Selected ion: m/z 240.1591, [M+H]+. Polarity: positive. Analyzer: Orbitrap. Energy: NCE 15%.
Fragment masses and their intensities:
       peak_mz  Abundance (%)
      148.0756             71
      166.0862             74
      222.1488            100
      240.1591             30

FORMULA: C13H21NO3
FRAGMENTS: 222.1488 C13H20NO2+, 166.0862 C9H12NO2+, 148.0756 C9H10NO+
RDBE: 4
CLASS: Benzenoids > Benzene and substituted derivatives > Benzyl alcohols
SMILES: CC(C)(C)NCC(O)c1ccc(O)c(CO)c1
NAME: Salbutamol
